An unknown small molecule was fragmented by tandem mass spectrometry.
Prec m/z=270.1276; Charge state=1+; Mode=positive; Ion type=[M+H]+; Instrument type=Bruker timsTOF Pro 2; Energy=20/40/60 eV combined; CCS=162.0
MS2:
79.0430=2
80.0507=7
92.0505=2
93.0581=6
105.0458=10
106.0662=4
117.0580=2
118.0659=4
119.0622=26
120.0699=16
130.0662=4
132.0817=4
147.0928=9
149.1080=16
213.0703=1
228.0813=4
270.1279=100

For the [M+H]+ case the neutral comes to 270.1276 - 1.0073 = 269.1203 Da.
Accurate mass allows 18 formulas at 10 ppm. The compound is C12H19N3O2S (+2.0 ppm, 5 rings plus double bonds).
Identify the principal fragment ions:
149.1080 C9H13N2+, loss of C3H7NO2S
147.0928 C9H11N2+, loss of C3H9NO2S
120.0699 C7H8N2+, loss of C5H12NO2S
119.0622 C4H11N2S+, loss of C8H9NO2
105.0458 C6H5N2+, loss of C6H15NO2S
Result: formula C12H19N3O2S, SMILES CC(C)NS(=O)(=O)N1CCCC1c1cccnc1
